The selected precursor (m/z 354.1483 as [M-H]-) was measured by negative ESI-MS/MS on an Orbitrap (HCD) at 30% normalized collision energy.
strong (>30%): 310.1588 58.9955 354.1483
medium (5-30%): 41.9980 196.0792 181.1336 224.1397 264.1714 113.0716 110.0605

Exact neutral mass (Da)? 355.1566. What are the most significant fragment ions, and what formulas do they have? 310.1588 C15H24N3O2S-; 58.9955 C2H3S-; 41.9980 CNO-. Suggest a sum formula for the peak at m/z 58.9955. C2H3S-. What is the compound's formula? C16H25N3O4S. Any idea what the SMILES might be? O=C(NC1CSC(C(=O)O)C1)C1CCN(C(=O)N2CCCC2)CC1.
